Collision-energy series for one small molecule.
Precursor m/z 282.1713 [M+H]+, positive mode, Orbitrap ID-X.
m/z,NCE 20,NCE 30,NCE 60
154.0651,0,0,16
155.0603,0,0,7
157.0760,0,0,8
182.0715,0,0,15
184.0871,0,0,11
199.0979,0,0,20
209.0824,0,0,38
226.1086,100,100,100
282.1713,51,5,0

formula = C16H19N5
class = Azoles / Pyrazoles
smiles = Cc1ccc(-c2nn(C(C)(C)C)c3ncnc(N)c23)cc1
